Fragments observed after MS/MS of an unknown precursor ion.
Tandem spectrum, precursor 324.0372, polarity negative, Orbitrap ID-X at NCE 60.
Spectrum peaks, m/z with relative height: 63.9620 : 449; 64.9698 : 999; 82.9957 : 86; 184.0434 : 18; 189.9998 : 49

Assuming [M-H]-, subtracting the adduct gives 324.0372 + 1.0073 = 325.0445 Da for the neutral.
Within 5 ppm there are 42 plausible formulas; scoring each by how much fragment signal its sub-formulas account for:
C12H9F2N5O2S -0.1 ppm, 100%
C14H15NO4S2 +0.7 ppm, 100%
C11H16FNO5S2 -2.8 ppm, 100%
C9H16ClN5O2S2 +3.3 ppm, 100%
Coverage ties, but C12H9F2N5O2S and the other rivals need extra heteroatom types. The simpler C14H15NO4S2 is right (+0.7 ppm; RDBE 8).
How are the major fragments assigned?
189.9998 C6H8NO2S2-, loss of C8H6O2
82.9957 C4H3S-, loss of C10H11NO4S
64.9698 HO2S-, loss of C14H13NO2S
63.9620 O2S-, loss of C14H14NO2S
Fragment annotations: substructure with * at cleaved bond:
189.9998 *S(=O)(=O)N(C)Cc1cccs1
82.9957 *c1cccs1
Correct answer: Cc1ccc(C(=O)O)cc1S(=O)(=O)N(C)Cc1cccs1 with formula C14H15NO4S2
